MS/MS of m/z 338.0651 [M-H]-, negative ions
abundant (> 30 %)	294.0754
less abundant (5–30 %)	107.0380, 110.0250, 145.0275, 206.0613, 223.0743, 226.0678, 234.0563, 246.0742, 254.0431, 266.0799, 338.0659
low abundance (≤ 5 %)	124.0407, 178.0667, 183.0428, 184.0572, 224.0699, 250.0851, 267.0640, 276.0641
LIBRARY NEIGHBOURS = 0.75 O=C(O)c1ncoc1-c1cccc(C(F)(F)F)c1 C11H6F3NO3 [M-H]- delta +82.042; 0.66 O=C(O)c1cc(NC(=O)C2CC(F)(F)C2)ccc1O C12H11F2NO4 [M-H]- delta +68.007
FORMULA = C16H12F3NO4
SMILES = O=C(O)c1coc(C(=O)NC2CC2c2ccccc2C(F)(F)F)c1
INSTRUMENT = Bruker timsTOF Pro 2
COLLISION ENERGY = stepped 20/40/60 eV
CCS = 186.3
